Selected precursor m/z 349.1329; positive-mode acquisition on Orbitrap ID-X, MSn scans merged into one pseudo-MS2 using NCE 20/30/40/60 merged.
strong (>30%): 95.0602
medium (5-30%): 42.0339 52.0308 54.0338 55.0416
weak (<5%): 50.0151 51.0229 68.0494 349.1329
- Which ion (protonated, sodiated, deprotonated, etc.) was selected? [M+H]+
- Empirical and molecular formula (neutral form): C16H20N4O3S
- Assigned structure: Cn1ccc(CNS(=O)(=O)c2ccc3c(c2)C(C)(C)CC(=O)N3)n1
